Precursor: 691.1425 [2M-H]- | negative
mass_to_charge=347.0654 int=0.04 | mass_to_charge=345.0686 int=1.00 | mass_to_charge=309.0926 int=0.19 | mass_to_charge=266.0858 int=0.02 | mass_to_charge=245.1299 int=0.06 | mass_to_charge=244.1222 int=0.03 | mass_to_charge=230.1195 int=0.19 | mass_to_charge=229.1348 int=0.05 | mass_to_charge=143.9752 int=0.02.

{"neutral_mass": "346.0754", "formula": "C14H19ClN2O4S", "fragments": "230.1195 C14H16NO2-", "smiles": "N(C(=O)c1cc(S(N)(=O)=O)c(Cl)o1)C(C)C1CC2CCC1C2", "instrument": "Bruker timsTOF Pro 2", "collision_energy": "20/40/60 eV combined", "ccs": "246.0"}
